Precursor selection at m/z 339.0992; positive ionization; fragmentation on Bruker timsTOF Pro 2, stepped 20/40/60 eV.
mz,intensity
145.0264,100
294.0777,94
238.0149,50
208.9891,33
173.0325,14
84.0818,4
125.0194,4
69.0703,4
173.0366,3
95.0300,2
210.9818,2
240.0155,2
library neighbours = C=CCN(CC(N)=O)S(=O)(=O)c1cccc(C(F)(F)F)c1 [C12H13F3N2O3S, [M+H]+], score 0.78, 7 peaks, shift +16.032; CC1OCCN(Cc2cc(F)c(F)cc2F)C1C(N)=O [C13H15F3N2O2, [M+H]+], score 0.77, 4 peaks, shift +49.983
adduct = [M+H]+
neutral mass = 338.0912
formula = C13H17F3N2O3S
fragments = 294.0777 C12H15F3NO2S+; 238.0149 C8H7F3NO2S+; 208.9891 C7H4F3O2S+; 145.0264 C7H4F3+; 125.0194 C7H3F2+; 84.0818 C5H10N+; 69.0703 C5H9+
smiles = CCC(C)C(NS(=O)(=O)c1cccc(C(F)(F)F)c1)C(N)=O
